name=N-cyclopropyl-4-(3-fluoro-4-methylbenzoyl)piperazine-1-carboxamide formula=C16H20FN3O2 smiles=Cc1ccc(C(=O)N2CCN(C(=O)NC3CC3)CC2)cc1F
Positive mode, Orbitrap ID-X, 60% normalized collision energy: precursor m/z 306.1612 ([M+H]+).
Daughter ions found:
# Mass;Abundance;ion
137.0507;0.24;
137.0396;1.00;C8H6FO+
127.0551;0.19;
109.0446;0.41;C7H6F+
83.0289;0.04;
